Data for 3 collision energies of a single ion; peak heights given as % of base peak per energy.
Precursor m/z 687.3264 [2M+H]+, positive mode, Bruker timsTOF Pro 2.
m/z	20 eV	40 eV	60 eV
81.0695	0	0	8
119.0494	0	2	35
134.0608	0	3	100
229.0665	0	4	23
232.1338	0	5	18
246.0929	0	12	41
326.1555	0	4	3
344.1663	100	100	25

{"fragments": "246.0929 C14H13FNO2+, 232.1338 C14H18NO2+, 229.0665 C14H10FO2+, 119.0494 C8H7O+", "formula": "C20H22FNO3", "smiles": "O=C(NC1CCC(O)CC1)c1cccc(COc2cccc(F)c2)c1"}
